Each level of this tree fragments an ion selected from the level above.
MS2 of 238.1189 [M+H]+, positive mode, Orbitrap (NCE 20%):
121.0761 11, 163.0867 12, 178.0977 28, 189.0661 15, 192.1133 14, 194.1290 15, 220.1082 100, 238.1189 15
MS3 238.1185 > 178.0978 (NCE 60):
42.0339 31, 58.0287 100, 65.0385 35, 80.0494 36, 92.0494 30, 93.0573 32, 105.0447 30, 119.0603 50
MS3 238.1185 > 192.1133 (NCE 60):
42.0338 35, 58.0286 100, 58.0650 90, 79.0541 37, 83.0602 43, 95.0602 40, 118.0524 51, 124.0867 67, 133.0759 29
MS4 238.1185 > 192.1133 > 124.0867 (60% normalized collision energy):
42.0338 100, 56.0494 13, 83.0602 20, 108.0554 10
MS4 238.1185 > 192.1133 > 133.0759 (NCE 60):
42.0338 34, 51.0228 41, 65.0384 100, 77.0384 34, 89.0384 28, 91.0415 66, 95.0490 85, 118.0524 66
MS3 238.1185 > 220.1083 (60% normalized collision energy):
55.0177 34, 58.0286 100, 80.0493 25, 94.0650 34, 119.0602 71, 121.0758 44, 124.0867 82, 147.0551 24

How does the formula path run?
C11H16N3O3+ -(C2H4O2)-> C9H12N3O+
C11H16N3O3+ -(CH2O2)-> C10H14N3O+ -(C4H4O)-> C6H10N3+
C11H16N3O3+ -(CH2O2)-> C10H14N3O+ -(C2H5NO)-> C8H9N2+
C11H16N3O3+ -(H2O)-> C11H14N3O2+
FORMULA: C11H15N3O3
SMILES: CN1C(=O)CCC(C(=O)O)C1c1cnn(C)c1
